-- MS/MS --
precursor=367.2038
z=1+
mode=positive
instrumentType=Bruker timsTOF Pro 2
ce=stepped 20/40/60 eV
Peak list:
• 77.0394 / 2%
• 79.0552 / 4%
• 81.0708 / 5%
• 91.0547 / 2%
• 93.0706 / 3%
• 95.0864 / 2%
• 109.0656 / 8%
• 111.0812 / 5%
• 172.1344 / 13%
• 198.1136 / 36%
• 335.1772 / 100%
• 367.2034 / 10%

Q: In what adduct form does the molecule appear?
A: [M+H]+
Q: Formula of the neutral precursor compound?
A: C19H27FN2O4
Q: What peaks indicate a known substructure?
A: 91.0547 = benzyl/tropylium
Q: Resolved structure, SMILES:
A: COC(CNC(=O)N1CCOCC2(CCOCC2)C1)c1ccc(F)cc1
